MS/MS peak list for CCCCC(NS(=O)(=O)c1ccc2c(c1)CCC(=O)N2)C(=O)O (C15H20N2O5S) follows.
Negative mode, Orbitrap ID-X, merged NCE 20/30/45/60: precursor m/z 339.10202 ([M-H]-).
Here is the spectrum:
#mass  int
144.04469  14
146.06027  81
161.07108  14
210.02197  100
225.03291  42
339.10073  83
